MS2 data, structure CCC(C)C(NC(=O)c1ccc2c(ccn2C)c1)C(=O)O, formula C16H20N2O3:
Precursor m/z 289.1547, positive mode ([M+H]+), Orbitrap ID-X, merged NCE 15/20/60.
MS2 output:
103.0538 | 7 / 130.0647 | 17 <C9H8N+> / 148.0752 | 19 / 158.0600 | 100 <C10H8NO+> / 158.0713 | 13
